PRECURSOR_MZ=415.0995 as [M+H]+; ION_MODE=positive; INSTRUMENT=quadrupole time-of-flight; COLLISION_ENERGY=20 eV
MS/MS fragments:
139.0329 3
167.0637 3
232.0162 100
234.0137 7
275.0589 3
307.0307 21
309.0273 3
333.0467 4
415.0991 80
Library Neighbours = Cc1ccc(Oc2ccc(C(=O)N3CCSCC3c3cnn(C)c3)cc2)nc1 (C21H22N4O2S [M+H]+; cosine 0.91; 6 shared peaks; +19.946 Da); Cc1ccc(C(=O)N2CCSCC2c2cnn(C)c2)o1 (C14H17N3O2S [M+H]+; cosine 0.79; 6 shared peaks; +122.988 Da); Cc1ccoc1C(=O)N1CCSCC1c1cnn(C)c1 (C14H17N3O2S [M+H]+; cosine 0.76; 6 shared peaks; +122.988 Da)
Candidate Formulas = C20H19ClN4O2S (+1.2 ppm), C10H19F4N4O7P (-1.3 ppm), C19H24FO3PS2 (+8.1 ppm), C19H18ClF3N2O3 (-8.6 ppm), C23H15ClN4O2 (+9.3 ppm); 253 CHNOPSFCl formulas within 10 ppm
Formula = C20H19ClN4O2S
Groups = amide; thioether; benzene ring; pyridine; pyrazole; aryl chloride
Smiles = Cn1cc(C2CSCCN2C(=O)c2ccc(Oc3ccc(Cl)cn3)cc2)cn1
